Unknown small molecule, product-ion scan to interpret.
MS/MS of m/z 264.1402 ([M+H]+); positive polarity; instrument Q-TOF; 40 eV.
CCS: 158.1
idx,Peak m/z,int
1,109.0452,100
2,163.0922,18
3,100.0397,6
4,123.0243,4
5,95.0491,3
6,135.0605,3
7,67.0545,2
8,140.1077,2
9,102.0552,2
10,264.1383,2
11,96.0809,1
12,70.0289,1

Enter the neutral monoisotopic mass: 263.1322. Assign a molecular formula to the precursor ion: C15H19FNO2+. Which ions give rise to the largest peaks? 163.0922 C11H12F+, 109.0452 C7H6F+, 100.0397 C4H6NO2+, 95.0491 C6H7O+. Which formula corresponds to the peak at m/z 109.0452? C7H6F+. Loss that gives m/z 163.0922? C4H7NO2. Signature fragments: 109.0452 = fluorobenzyl. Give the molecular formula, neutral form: C15H18FNO2. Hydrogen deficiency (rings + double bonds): 7. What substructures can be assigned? amide; alcohol; benzene ring; aryl fluoride. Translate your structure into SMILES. O=C(N1CC(O)C1)C1(c2ccc(F)cc2)CCCC1.
